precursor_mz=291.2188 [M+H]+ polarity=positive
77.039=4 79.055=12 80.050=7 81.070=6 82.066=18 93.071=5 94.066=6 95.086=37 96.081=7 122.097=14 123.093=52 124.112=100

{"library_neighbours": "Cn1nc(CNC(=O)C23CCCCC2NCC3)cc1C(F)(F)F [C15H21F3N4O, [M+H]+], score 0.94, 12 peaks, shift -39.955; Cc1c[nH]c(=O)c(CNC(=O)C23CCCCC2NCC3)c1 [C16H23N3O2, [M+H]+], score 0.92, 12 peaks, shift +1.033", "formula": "C16H26N4O", "precursor_ion": "C16H27N4O+", "smiles": "Cc1cc(CCNC(=O)C23CCCCC2NCC3)nn1C", "instrument": "Bruker timsTOF Pro 2", "collision_energy": "60 eV"}
